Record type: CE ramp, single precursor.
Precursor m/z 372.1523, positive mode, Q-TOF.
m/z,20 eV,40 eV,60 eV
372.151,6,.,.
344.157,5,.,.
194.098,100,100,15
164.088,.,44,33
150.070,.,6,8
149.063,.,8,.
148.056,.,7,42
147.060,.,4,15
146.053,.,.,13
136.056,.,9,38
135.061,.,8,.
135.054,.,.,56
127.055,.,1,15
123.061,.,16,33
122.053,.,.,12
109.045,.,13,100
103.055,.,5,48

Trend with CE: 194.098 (C11H13FNO+) dominant early, 109.045 (C7H6F+) dominant late.
- Note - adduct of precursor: [M+H]+
- Top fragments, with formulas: 194.098 C11H13FNO+, 164.088 C10H11FN+, 148.056 C9H7FN+, 147.060 C10H8F+, 127.055 C7H8FO+, 123.061 C8H8F+, 109.045 C7H6F+, 103.055 C8H7+
- Formula: C20H19F2N3O2
- Report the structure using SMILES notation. Cc1ccc(-c2noc(CN3CCOC(c4ccc(F)cc4)C3)n2)cc1F
